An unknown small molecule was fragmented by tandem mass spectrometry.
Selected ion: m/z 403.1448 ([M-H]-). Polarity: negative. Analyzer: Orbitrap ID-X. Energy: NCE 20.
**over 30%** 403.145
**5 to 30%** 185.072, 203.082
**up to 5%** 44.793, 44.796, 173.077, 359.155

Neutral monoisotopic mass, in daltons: 404.1536
Any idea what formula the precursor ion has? C24H20FN2O3-
Based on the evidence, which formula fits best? C24H21FN2O3
Resolved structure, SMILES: CC(C(=O)Nc1cc(C#N)ccc1CCCC(=O)O)c1ccc(F)c2ccccc12
Known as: ONO-AE3-208
